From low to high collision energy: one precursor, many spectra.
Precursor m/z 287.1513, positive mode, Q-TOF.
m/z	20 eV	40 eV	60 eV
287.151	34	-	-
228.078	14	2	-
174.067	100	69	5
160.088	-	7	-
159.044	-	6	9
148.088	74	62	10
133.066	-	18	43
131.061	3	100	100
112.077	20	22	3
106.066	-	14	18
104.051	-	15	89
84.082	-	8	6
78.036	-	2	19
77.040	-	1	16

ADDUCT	[M+H]+
FRAGMENTS	228.078 C12H10N3O2+; 174.067 C9H8N3O+; 148.088 C8H10N3+; 112.077 C6H10NO+; 106.066 C7H8N+; 104.051 C7H6N+; 78.036 C5H4N+; 77.040 C6H5+
FORMULA	C15H18N4O2
SMILES	CCc1cccnc1-c1noc(C2(C(=O)NC)CCC2)n1
